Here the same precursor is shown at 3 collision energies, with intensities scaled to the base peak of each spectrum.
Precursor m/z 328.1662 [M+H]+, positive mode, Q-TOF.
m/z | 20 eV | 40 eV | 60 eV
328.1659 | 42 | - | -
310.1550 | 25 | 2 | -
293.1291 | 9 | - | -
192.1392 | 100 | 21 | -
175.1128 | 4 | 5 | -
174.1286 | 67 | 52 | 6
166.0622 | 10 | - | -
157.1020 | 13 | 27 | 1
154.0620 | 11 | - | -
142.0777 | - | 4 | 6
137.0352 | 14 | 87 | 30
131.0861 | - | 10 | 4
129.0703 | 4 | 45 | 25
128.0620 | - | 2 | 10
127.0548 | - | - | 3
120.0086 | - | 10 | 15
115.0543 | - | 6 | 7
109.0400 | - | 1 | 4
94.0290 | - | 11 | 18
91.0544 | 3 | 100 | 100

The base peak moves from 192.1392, C12H18NO+, at the lowest energy to 91.0544, C7H7+, at the highest.
1. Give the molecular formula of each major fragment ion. 310.1550 C18H20N3O2+; 192.1392 C12H18NO+; 174.1286 C12H16N+; 166.0622 C7H8N3O2+; 157.1020 C12H13+; 154.0620 C6H8N3O2+; 137.0352 C6H5N2O2+; 129.0703 C10H9+
2. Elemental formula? C18H21N3O3
3. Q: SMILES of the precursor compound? NC(=O)c1c[nH]c(C(=O)N2CCCC2(CO)Cc2ccccc2)c1
